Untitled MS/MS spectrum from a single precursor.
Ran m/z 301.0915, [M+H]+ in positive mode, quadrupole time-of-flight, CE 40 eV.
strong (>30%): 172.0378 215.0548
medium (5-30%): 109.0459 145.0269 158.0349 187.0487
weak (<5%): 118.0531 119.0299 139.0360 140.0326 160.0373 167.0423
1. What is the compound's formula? C12H11F3N4O2
2. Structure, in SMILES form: CCC(C(=O)O)n1nnc(-c2cccc(C(F)(F)F)c2)n1
3. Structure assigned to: 2-{5-[3-(trifluoromethyl)phenyl]-2H-1,2,3,4-tetrazol-2-yl}butanoic acid
